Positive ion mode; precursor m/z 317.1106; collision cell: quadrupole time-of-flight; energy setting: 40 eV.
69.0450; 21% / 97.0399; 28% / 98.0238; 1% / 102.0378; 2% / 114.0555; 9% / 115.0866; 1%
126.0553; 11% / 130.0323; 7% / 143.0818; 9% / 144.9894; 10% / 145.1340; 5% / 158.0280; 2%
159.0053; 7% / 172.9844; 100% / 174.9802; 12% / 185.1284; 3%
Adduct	[M+H]+
Formula	C12H20N4O2S2
Smiles	CCN(CC(=O)NC(C)C)C(=O)CSc1nnc(C)s1
